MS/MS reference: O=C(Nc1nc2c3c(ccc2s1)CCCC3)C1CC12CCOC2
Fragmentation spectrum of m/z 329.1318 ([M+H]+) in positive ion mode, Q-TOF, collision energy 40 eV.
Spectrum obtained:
143.073 999
79.055 968
95.050 778
178.069 774
107.050 711
77.039 616
238.123 613
145.089 582
176.053 562
171.068 470
147.105 354
81.070 334
224.108 249
226.123 225
243.059 213
159.027 209
204.048 203
97.065 195
252.138 192
199.099 179
